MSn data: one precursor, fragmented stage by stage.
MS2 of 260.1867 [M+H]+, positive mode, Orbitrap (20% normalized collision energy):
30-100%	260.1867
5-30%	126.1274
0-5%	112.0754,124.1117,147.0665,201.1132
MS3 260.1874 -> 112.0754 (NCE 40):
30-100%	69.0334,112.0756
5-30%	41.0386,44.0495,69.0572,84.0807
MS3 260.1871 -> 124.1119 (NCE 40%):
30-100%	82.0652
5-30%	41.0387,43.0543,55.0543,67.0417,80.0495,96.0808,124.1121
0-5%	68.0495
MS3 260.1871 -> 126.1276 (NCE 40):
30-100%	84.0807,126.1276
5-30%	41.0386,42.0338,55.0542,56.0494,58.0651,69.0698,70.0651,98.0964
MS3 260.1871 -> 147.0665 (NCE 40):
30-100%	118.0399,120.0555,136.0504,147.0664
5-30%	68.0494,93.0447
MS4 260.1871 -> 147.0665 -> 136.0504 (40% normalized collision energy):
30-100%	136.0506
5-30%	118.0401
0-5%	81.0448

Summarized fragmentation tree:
C14H22N5+ -(C6H8N4)-> C8H14N+
C14H22N5+ -(C6H6N4)-> C8H16N+
C14H22N5+ -(C7H15N)-> C7H7N4+
formula	C14H21N5
smiles	c1(NCC2CCN(CCC)C2)nccc2[nH]cnc12
